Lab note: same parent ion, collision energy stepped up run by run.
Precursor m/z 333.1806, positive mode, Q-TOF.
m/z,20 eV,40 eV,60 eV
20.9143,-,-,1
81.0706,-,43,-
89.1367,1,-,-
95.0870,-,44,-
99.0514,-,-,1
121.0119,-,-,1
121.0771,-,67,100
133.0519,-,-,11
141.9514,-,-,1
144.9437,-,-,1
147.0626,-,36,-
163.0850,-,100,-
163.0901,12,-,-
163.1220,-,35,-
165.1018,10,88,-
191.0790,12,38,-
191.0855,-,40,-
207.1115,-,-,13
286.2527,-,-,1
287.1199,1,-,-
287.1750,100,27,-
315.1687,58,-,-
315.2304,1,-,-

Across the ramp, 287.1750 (C17H23N2O2+) is the base peak at the low end and 121.0771 (C7H9N2+) at the high end.
ADDUCT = [M+H]+
FRAGMENTS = 315.1687 C18H23N2O3+, 287.1750 C17H23N2O2+, 207.1115 C11H15N2O2+, 165.1018 C9H13N2O+, 163.1220 C10H15N2+, 133.0519 C8H7NO+, 121.0771 C7H9N2+, 95.0870 C7H11+
FORMULA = C18H24N2O4
SMILES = CC(=O)N(C)c1ccc(NC(=O)CC2(C(=O)O)CCCCC2)cc1
NAME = 1-({[4-(N-methylacetamido)phenyl]carbamoyl}methyl)cyclohexane-1-carboxylic acid
